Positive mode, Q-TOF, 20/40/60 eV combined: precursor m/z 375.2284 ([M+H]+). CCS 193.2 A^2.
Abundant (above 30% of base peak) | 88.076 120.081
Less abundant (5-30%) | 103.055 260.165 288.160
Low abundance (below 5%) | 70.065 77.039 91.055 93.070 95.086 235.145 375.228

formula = C21H30N2O4
precursor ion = C21H31N2O4+
fragments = 288.160 C17H22NO3+; 260.165 C16H22NO2+; 120.081 C8H10N+; 103.055 C8H7+; 88.076 C4H10NO+
diagnostic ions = 120.081 = phenylalanine immonium
smiles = O=C(NC(Cc1ccccc1)C(=O)N1CCOCC1)C(O)C1CCCCC1
